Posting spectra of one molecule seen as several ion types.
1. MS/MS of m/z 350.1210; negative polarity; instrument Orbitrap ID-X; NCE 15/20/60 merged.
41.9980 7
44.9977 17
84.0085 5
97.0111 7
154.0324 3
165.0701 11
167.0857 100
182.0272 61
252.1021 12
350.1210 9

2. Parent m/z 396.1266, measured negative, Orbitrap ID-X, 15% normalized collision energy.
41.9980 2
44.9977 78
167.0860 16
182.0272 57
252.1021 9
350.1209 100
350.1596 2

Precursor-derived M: 351.1283 from 350.1210 as [M-H]-; 351.1284 from 396.1266 as [M+HCOO]-.
Question: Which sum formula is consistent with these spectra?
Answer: C21H21NO2S
Question: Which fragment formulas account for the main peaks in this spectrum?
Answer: from the [M+HCOO]- precursor, 350.1209 C21H20NO2S-, 252.1021 C16H14NO2-, 182.0272 C8H8NO2S-, 167.0860 C13H11-
Question: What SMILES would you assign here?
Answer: Cc1ccsc1C(O)CNC(=O)C(c1ccccc1)c1ccccc1
